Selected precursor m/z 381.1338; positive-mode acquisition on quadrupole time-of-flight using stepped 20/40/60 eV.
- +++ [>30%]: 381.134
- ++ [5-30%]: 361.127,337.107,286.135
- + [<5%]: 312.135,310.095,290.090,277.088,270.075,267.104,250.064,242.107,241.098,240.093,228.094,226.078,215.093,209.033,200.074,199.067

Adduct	[M+H]+
Candidate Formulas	C18H16F4N4O (+1.3 ppm), C22H20O6 (+1.4 ppm), C13H27Cl2FN2O5 (-4.2 ppm), C13H25N4O5PS (-4.7 ppm), C18H21F5OS (+8.4 ppm); 137 CHNOPSFCl formulas within 10 ppm
Formula	C18H16F4N4O
Fragments	361.127 C18H16F3N4O+, 337.107 C16H13F4N4+, 277.088 C16H10FN4+
Groups	benzene ring, morpholine, pyrazole, pyrimidine, trifluoromethyl, aryl fluoride
Smiles	Cc1cc(N2CCOCC2)n2nc(C(F)(F)F)c(-c3ccc(F)cc3)c2n1
